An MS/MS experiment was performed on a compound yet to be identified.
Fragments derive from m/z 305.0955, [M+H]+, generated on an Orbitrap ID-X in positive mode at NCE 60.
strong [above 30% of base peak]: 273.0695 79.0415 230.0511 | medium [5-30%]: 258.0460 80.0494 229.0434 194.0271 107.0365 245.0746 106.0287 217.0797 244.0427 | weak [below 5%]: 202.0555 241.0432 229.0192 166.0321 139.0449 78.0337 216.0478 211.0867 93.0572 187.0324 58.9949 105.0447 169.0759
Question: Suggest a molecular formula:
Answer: C15H16N2O3S
Question: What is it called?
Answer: methyl 4-ethyl-2-(isonicotinoylamino)-5-methyl-3-thiophenecarboxylate
Question: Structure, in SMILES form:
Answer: CCc1c(C)sc(NC(=O)c2ccncc2)c1C(=O)OC
